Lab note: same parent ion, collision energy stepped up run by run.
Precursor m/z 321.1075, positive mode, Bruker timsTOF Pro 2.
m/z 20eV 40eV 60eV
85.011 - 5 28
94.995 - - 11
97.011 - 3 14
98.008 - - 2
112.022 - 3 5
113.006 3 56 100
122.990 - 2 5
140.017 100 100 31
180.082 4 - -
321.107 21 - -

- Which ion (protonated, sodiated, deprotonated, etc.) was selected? [M+H]+
- Fragment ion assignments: 113.006 C5H5OS+; 97.011 C5H5S+; 94.995 C5H3S+; 85.011 C4H5S+
- Suggest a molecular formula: C16H17FN2O2S
- What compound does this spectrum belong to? 5-{[3-(4-fluorophenoxy)pyrrolidin-1-yl]methyl}thiophene-3-carboxamide
- Annotated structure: NC(=O)c1csc(CN2CCC(Oc3ccc(F)cc3)C2)c1
